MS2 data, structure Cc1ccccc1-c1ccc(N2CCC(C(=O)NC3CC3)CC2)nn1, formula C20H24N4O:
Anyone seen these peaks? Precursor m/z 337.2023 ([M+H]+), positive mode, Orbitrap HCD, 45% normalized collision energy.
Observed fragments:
Minor [up to 5%]: m/z 58.0650; 82.0650; 135.0437; 154.0650; 169.0760; 186.1025; 250.1336
Intermediate [5 to 30%]: m/z 171.0916; 224.1183; 251.1416; 262.1340; 337.2021
Dominant [over 30%]: m/z 198.1024; 252.1494; 280.1444
